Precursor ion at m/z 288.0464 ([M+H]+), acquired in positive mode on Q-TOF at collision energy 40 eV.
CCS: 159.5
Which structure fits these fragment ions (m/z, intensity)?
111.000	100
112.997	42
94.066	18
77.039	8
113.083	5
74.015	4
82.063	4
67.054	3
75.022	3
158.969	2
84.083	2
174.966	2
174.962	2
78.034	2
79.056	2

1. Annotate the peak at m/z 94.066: C6H8N+
2. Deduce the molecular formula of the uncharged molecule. C12H14ClNO3S
3. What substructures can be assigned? alcohol, sulfonamide, benzene ring, pyrrolidine, aryl chloride
4. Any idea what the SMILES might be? O=S(=O)(c1cccc(Cl)c1)N1CC(O)C2(CC2)C1
